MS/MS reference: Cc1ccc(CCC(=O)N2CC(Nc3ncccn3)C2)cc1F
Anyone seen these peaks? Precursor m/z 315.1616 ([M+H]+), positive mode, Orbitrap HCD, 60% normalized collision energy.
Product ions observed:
strong (>30%): 134.071 [C7H8N3+] 151.098 [C7H11N4+]
medium (5-30%): 56.049 [C3H6N+] 96.055 [C4H6N3+] 97.039 [C4H5N2O+] 106.040 [C5H4N3+] 108.055 [C5H6N3+] 122.071 [C6H8N3+] 123.060 [C8H8F+] 137.076 [C9H10F+]
weak (<5%): 107.060 [C6H7N2+] 219.125
